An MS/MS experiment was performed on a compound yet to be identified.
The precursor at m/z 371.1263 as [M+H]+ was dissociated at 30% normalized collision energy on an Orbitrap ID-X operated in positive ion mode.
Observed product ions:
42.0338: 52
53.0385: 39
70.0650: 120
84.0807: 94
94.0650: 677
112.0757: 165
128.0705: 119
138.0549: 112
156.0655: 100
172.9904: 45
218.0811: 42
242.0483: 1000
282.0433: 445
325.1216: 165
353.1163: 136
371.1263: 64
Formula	C16H22N2O6S
Smiles	Cc1oc(C(=O)N2CCCC(C(=O)O)C2)cc1S(=O)(=O)N1CCCC1
